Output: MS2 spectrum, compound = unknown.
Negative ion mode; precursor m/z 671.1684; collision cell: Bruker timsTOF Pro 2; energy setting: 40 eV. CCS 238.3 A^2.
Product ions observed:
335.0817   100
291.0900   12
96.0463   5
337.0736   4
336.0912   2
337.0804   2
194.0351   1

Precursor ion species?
[2M-H]-
Which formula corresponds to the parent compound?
C16H17ClN2O4
Propose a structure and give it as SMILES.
O=C(O)C1CC1C(=O)NC1CCCN(c2ccccc2Cl)C1=O
